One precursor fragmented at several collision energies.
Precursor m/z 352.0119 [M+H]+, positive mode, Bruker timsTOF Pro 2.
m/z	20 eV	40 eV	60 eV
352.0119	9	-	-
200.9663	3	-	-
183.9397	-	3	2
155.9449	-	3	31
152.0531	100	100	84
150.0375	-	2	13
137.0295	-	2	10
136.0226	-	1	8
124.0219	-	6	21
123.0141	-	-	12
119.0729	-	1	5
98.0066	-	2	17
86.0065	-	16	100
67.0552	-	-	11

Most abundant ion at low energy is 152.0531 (C8H10NS+); at high energy it is 86.0065 (C3H4NS+).
Fragments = 155.9449 C5H3BrN+, 152.0531 C8H10NS+, 150.0375 C8H8NS+, 137.0295 C7H7NS+, 124.0219 C6H6NS+, 123.0141 C6H5NS+, 98.0066 C4H4NS+, 86.0065 C3H4NS+
Formula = C14H14BrN3OS
Smiles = O=C(NC1(c2nccs2)CCCC1)c1ccc(Br)cn1
